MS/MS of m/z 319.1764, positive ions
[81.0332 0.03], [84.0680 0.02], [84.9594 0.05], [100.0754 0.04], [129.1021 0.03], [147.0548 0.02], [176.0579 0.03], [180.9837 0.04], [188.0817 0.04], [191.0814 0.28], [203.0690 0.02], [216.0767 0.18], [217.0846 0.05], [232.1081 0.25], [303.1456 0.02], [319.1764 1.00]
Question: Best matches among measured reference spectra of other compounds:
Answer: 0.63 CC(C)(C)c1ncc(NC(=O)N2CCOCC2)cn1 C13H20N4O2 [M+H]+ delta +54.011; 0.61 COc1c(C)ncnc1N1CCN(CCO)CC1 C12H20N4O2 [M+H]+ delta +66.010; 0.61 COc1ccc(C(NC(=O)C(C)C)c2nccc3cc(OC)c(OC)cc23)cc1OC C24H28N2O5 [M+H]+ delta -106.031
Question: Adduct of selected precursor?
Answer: [M+H]+
Question: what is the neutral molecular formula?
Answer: C16H22N4O3
Question: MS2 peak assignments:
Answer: 232.1081 C12H14N3O2+, 216.0767 C11H10N3O2+, 191.0814 C10H11N2O2+
Question: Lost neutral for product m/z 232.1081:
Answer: C4H9NO
Question: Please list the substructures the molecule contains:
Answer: alcohol, methoxy, tertiary amine, benzene ring, piperazine, pyrimidine
Question: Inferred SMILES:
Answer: COc1cc2ncnc(N3CCN(CCO)CC3)c2cc1OC
Question: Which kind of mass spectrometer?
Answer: Orbitrap ID-X
Question: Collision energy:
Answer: merged NCE 20/45/60
